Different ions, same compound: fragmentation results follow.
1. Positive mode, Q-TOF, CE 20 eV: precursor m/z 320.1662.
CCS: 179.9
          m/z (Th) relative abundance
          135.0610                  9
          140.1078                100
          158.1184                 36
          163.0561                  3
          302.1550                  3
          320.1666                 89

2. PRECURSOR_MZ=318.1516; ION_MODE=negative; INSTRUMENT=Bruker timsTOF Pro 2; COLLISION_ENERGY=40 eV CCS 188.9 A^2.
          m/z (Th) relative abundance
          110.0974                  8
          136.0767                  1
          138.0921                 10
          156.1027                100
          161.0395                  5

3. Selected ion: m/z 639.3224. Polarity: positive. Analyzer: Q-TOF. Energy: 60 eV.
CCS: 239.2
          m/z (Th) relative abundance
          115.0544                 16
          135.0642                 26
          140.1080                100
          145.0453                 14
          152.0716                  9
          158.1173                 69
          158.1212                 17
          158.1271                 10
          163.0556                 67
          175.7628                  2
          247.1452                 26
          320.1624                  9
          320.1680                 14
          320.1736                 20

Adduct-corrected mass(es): 319.1589 from 320.1662 as [M+H]+; 319.1589 from 318.1516 as [M-H]-; 319.1576 from 639.3224 as [2M+H]+.
{"formula": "C18H22FNO3", "fragments": "from the [M+H]+ precursor, 158.1184 C8H16NO2+; 140.1078 C8H14NO+; 135.0610 C9H8F+", "smiles": "C(CC1CCCCN1C(=O)CC=Cc1ccc(F)cc1)C(=O)O"}
